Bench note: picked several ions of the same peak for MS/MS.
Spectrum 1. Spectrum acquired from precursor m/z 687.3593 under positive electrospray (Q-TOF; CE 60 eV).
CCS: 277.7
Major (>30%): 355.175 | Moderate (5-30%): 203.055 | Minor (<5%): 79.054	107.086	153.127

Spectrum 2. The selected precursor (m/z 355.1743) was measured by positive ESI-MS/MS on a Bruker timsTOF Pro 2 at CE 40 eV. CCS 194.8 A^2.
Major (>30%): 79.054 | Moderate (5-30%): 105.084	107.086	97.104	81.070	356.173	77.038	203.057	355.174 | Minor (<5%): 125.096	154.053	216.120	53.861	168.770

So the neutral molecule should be 332.1850 from 687.3593 as [2M+Na]+, 332.1851 from 355.1743 as [M+Na]+.
Q: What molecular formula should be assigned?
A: C17H24N4O3
Q: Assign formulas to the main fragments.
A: from the [M+Na]+ precursor, 125.096 C8H13O+, 107.086 C8H11+, 81.070 C6H9+, 79.054 C6H7+, 77.038 C6H5+
Q: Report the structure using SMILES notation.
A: CCOC1CC(Nc2c(C#N)c(=O)n(C)c(=O)n2C)C12CCCC2
Q: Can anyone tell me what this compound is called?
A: 6-({3-ethoxyspiro[3.4]octan-1-yl}amino)-1,3-dimethyl-2,4-dioxo-1,2,3,4-tetrahydropyrimidine-5-carbonitrile
